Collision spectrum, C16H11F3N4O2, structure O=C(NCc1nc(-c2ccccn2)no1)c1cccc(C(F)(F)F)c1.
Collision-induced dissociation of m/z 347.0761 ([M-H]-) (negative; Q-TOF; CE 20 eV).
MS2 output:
Strong (>30%): [188.033 [C8H5F3NO-]	200.032 [C9H5F3NO-]	243.039]
Medium (5-30%): [216.027	347.076 [C16H10F3N4O2-]]
Weak (<5%): [180.026 [C9H4F2NO-]]
CCS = 183.2
